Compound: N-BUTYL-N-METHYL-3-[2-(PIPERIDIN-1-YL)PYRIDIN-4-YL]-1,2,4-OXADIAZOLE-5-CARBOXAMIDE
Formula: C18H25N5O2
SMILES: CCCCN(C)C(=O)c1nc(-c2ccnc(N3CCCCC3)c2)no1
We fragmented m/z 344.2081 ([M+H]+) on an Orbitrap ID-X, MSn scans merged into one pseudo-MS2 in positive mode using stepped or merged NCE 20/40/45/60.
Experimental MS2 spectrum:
strong (>30%): 188.118 186.102 158.071 132.055 [C7H6N3+] 121.039 76.018 [C5H2N+]
medium (5-30%): 344.209 [C18H26N5O2+] 157.063 156.055 120.055 [C6H6N3+] 105.045 [C6H5N2+] 103.029 [C6H3N2+] 75.010 [C5HN+] 69.070 [C5H9+] 41.039 [C3H5+]
weak (<5%): 131.060 [C8H7N2+]
